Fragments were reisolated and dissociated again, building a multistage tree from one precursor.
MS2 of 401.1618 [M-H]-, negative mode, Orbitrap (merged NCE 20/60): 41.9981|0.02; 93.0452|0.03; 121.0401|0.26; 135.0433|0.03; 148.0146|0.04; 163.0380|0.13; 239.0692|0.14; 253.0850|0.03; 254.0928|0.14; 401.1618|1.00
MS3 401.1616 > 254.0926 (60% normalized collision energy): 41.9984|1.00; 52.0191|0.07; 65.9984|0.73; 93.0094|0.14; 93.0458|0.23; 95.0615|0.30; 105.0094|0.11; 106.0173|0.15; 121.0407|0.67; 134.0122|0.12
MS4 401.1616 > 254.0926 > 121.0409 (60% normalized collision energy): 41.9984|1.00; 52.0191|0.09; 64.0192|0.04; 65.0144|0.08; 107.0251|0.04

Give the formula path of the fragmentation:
C23H21N4O3- -(C9H9NO)-> C14H12N3O2-
- Write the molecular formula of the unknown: C23H22N4O3
- Which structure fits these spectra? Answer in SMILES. CC(NC(=O)c1cn(C)c2c(=O)n(Cc3ccccc3)c(=O)[nH]c12)c1ccccc1
